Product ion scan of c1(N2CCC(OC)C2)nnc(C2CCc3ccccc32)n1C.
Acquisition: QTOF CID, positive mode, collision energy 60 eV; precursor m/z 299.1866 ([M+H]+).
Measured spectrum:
strong (>30%): 115.0550 117.0707
medium (5-30%): 91.0552 151.0985
weak (<5%): 83.0576 96.0565 111.0672 123.0674 227.1299 239.1296
